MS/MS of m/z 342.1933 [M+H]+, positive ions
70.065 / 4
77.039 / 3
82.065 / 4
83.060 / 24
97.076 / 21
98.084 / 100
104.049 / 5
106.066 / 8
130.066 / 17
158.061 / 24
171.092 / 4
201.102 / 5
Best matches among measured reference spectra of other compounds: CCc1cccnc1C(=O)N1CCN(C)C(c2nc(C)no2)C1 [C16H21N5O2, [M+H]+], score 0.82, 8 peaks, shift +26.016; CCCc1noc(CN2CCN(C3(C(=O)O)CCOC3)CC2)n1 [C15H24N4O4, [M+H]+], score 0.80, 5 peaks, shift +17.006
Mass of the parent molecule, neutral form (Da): 341.1852
Formula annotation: C18H23N5O2
Determine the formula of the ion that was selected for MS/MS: C18H24N5O2+
Peak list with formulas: 201.102 C12H13N2O+, 158.061 C10H8NO+, 130.066 C9H8N+, 106.066 C7H8N+, 104.049 C7H6N+, 98.084 C5H10N2+, 97.076 C5H9N2+, 83.060 C4H7N2+
Structure, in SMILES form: N1(C2CCN(c3ccccc3)C2=O)CCN(Cc2nnc(C)o2)CC1
Which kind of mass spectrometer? Bruker timsTOF Pro 2
CE: 60 eV
CCS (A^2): 181.5
